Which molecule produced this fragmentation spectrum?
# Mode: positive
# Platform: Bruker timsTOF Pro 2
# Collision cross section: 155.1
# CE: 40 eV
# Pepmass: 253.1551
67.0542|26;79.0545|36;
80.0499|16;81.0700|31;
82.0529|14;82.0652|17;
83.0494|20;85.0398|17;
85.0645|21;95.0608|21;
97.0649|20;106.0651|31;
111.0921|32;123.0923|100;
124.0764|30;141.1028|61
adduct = [M+H]+
fragments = 141.1028 C7H13N2O+, 123.0923 C7H11N2+, 111.0921 C6H11N2+, 95.0608 C5H7N2+, 85.0645 C5H9O+, 81.0700 C6H9+, 79.0545 C6H7+, 67.0542 C5H7+
formula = C13H20N2O3
rdbe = 5
smiles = C1COCCC1c1nc(CC2CCCCO2)no1
